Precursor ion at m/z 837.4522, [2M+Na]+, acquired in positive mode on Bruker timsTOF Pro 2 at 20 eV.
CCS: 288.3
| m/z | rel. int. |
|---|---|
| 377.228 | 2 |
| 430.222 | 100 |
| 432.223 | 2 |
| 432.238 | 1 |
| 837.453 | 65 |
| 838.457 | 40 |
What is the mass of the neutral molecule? 407.2321
Anyone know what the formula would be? C23H29N5O2
